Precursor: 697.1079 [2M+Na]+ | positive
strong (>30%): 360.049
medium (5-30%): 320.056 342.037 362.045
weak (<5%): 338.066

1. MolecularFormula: C16H13F2NO3S
2. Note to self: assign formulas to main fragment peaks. 342.037 C16H11F2NNaO2S+
3. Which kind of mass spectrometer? Bruker timsTOF Pro 2
4. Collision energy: 40 eV
5. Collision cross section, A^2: 236.3
